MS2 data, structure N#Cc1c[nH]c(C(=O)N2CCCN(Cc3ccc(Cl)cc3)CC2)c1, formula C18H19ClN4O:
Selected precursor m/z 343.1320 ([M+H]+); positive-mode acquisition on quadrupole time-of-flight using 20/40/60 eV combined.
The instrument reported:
89.0389 7 C7H5+
98.9998 4
125.0156 100 C7H6Cl+
127.0873 3 C6H11N2O+
225.1155 10 C12H18ClN2+
343.1326 16 C18H20ClN4O+
